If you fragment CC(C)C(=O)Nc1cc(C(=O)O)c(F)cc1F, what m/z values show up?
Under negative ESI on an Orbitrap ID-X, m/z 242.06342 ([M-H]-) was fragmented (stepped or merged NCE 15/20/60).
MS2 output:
198.07268	100	C10H10F2NO-
178.06670	12	C10H9FNO-
158.06085	36	C10H8NO-
136.02020	2	C7H3FNO-
128.03126	4	C6H4F2N-
107.05009	12
89.00304	25
87.01120	9
